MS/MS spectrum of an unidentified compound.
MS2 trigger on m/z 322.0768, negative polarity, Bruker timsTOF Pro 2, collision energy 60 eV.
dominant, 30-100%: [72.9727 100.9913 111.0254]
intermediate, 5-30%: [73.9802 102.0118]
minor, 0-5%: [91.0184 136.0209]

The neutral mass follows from [M-H]- as 322.0768 + 1.0073 = 323.0841 Da.
63 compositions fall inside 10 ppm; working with C15H15ClFN3O2 (+1.2 ppm; RDBE 9).
Assigned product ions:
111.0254 C6H4FO-, loss of C9H10ClN3O
100.9913 C3H2ClN2-, loss of C12H12FNO2
Fragmentation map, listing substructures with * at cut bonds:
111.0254 *Oc1ccc(F)cc1*
100.9913 *c1c(Cl)cnn1*
This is 4-chloro-1-ethyl-N-(6-fluoro-3,4-dihydro-2H-1-benzopyran-4-yl)-1H-pyrazole-5-carboxamide (C15H15ClFN3O2): CCn1ncc(Cl)c1C(=O)NC1CCOc2ccc(F)cc21
